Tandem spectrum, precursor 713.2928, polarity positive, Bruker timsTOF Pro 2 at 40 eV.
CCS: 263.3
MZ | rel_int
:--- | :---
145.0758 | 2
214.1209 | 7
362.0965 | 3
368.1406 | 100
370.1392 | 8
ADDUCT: [2M+Na]+
FORMULA: C18H23N3O2S
FRAGMENTS: 368.1406 C18H23N3NaO2S+, 214.1209 C12H17NNaO+
SMILES: Cc1ncc(CNC(=O)N(CCCO)C2CCc3ccccc32)s1
